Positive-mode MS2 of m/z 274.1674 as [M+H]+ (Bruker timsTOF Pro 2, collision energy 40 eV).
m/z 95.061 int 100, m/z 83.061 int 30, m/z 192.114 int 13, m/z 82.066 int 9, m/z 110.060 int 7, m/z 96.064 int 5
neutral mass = 273.1590
formula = C14H19N5O
precursor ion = C14H20N5O+
rdbe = 8
groups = tertiary amine, pyrrolidine, imidazole
smiles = Cn1cncc1CN1CCC(c2nc(C3CC3)no2)C1
